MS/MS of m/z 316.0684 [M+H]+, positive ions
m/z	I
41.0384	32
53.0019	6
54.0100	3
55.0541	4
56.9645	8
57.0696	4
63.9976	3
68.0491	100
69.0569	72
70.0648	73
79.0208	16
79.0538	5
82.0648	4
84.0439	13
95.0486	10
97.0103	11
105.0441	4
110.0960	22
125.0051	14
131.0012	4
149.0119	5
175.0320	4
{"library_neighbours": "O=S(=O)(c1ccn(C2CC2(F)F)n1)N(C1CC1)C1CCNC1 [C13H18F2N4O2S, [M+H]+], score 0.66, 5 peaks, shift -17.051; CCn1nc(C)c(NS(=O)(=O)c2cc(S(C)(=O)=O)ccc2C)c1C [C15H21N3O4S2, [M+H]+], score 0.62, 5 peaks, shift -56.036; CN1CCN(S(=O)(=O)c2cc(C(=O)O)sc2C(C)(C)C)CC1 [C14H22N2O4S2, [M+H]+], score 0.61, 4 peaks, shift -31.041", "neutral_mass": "315.0599", "formula": "C13H17NO4S2", "fragments": "63.9976 CH4OS+, 57.0696 C4H9+, 55.0541 C4H7+, 41.0384 C3H5+", "groups": "sulfone, sulfonamide, benzene ring, pyrrolidine", "smiles": "O=S(=O)(c1ccccc1)C1CCN(S(=O)(=O)C2CC2)C1", "instrument": "Orbitrap ID-X", "collision_energy": "NCE 60"}
